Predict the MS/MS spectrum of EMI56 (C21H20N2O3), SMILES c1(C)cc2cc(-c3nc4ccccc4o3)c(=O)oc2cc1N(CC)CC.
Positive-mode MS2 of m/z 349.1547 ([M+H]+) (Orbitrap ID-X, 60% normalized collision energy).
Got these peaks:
large | 305.0926
medium | 220.0759, 248.0706, 249.0785, 277.0735, 292.0848, 319.1080
small | 235.0868, 261.1025, 264.0897, 275.1184, 277.0998, 278.0817, 302.0817, 349.1551
